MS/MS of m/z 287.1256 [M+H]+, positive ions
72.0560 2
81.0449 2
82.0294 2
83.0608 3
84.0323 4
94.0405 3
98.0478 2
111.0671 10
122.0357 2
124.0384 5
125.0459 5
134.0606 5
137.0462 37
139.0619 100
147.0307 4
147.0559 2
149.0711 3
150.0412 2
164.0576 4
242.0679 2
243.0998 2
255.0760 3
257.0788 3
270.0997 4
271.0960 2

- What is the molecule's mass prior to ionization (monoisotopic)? 286.1178
- Formulas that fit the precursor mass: C10H23O7P (+0.6 ppm), C8H17F3N6S (-1.5 ppm), C13H14N6O2 (+1.7 ppm), C11H19N4O3P (-4.0 ppm); 33 CHNOPSFCl formulas within 10 ppm
- Molecular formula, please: C13H14N6O2
- Which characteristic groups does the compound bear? methoxy, benzene ring, pyrazole
- Please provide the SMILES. CNc1n[nH]c(N)c1-c1nc(-c2ccc(OC)cc2)no1
- MS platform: Bruker timsTOF Pro 2
- Which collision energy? 40 eV
- CCS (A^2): 171.8
